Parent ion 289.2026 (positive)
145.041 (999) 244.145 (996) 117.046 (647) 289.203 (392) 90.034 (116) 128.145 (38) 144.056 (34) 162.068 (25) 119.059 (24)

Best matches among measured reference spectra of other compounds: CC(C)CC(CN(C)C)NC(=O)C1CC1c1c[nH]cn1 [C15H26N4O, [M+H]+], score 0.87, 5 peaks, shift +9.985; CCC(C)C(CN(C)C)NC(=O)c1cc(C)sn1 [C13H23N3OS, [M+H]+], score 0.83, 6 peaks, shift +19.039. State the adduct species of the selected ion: [M+H]+. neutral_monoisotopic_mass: 288.1950. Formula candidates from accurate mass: C16H24N4O (+1.1 ppm), C13H25FN4O2 (-2.9 ppm), C14H29N2O2P (-4.7 ppm), C11H24F4N4 (+5.6 ppm), C9H21FN10 (+6.4 ppm); 8 CHNOPSFCl formulas within 10 ppm. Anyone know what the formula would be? C16H24N4O. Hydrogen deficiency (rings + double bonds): 7. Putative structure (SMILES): CC(C)CC(CN(C)C)NC(=O)c1ccc2nccn2c1. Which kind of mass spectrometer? Bruker timsTOF Pro 2. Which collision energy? stepped 20/40/60 eV. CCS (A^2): 176.5.
